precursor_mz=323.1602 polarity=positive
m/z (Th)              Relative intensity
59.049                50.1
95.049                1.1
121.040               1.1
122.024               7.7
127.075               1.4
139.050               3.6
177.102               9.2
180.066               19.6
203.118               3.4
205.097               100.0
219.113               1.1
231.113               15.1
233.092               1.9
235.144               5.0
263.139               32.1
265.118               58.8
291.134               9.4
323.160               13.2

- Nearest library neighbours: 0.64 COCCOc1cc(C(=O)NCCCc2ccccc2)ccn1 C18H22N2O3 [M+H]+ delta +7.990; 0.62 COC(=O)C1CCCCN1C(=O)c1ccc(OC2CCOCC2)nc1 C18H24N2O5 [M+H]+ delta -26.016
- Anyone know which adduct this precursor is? [M+H]+
- Which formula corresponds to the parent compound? C16H22N2O5
- Note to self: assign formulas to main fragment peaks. 291.134 C15H19N2O4+; 265.118 C13H17N2O4+; 263.139 C14H19N2O3+; 231.113 C13H15N2O2+; 205.097 C11H13N2O2+; 180.066 C9H10NO3+; 177.102 C10H13N2O+; 59.049 C3H7O+
- Predicted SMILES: COCCOc1cc(C(=O)NC2(C(=O)OC)CCCC2)ccn1
- MS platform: Orbitrap ID-X
- Energy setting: NCE 30
